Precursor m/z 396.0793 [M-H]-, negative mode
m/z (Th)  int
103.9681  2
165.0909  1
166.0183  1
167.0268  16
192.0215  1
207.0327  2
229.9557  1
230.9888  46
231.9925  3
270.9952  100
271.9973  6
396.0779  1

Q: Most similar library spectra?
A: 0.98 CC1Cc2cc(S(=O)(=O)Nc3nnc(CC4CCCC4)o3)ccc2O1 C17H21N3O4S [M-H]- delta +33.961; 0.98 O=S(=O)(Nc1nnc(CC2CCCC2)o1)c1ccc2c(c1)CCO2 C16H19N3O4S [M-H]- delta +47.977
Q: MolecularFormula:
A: C17H20ClN3O4S
Q: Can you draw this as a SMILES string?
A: CC1Cc2cc(S(=O)(=O)Nc3nnc(CC4CCCC4)o3)cc(Cl)c2O1
Q: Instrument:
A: Bruker timsTOF Pro 2
Q: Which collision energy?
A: 40 eV
Q: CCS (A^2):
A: 194.8
